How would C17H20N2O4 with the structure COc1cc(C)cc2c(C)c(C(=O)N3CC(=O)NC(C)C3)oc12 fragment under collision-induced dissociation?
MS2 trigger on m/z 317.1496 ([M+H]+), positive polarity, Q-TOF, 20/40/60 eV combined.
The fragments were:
strong (>30%): 203.0710 [C12H11O3+]
medium (5-30%): 147.0811 [C10H11O+] 260.1286 [C15H18NO3+] 115.0549 [C9H7+] 132.0569 [C9H8O+] 91.0545 117.0703 [C9H9+]
CCS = 177.4
